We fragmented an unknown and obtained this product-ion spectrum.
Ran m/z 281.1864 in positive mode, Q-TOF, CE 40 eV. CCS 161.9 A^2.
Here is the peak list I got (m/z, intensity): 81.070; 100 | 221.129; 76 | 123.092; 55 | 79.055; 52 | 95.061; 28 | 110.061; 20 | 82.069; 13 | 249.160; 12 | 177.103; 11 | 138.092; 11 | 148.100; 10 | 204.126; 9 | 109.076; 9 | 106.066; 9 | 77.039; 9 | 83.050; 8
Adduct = [M+H]+
Neutral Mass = 280.1787
Formula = C15H24N2O3
Smiles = COCCC1(c2noc(C3CCCOCC3)n2)CCC1
